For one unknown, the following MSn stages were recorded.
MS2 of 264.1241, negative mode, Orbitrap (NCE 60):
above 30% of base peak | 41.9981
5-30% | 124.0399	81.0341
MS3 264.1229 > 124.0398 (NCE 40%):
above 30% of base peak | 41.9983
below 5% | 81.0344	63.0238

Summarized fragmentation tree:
C14H18NO4- -(C8H12O2)-> C6H6NO2-
- Adduct: [M-H]-
- Candidate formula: C14H19NO4
- Structure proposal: Cc1occc1C(=O)NC1CCCCCC1C(=O)O
